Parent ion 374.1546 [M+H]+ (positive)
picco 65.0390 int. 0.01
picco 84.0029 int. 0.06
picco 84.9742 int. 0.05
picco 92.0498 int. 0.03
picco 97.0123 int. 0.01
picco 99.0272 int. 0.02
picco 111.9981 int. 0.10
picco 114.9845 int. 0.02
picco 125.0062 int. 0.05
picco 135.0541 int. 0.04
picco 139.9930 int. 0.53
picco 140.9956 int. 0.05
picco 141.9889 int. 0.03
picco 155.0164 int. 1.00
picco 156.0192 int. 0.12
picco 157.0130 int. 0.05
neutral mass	373.1460
formula	C19H23N3O3S
fragments	155.0164 C7H7O2S+, 135.0541 C7H7N2O+, 125.0062 C6H5OS+, 92.0498 C6H6N+, 84.0029 C4H4S+
groups	amide, methoxy, pyridine, piperidine, thiophene
smiles	COc1cc(C)sc1C(=O)N1CCCC(C(=O)Nc2ccc(C)cn2)C1
instrument	Bruker timsTOF Pro 2
collision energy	60 eV
ccs	190.1
